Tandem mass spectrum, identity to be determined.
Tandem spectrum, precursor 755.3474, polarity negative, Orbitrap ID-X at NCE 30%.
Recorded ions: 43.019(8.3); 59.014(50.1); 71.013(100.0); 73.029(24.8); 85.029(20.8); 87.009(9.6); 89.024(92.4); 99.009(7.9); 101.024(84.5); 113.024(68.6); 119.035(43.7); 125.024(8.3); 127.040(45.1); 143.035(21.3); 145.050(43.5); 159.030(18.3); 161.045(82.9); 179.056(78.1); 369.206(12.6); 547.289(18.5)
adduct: [M+HCOO]-
neutral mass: 710.3514
fragments: 179.056 C6H11O6-; 161.045 C6H9O5-; 101.024 C4H5O3-; 89.024 C3H5O3-; 71.013 C3H3O2-
formula: C36H54O14
class: Steroid lactones
np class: Terpenoids / Steroids
groups: lactone, aldehyde, alcohol, methoxy, glycoside, steroid-type tetracycle
smiles: C12CCC3CC(OC4OC(C)C(OC5OC(CO)C(O)C(O)C5O)C(OC)C4O)CCC3(C=O)C1CCC1(C)C(C3=CC(=O)OC3)CCC21O
name: Boivinide A
reported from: Strophanthus boivinii, Apocynum cannabinum
